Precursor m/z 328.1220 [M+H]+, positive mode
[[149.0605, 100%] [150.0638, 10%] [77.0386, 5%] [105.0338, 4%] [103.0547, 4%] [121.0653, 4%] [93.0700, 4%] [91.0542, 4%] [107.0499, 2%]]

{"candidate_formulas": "C15H21NO5S (+2.1 ppm), C13H24ClFNO3P (-5.8 ppm), C16H22FNOS2 (+6.2 ppm), C14H24Cl2FNO2 (-6.4 ppm), C13H15F6N3 (-7.0 ppm); 49 CHNOPSFCl formulas within 10 ppm", "formula": "C15H21NO5S", "smiles": "CCN(CC)C(=O)CS(=O)(=O)Cc1cccc2c1OCCO2", "instrument": "Bruker timsTOF Pro 2", "collision_energy": "40 eV", "ccs": "167.5"}
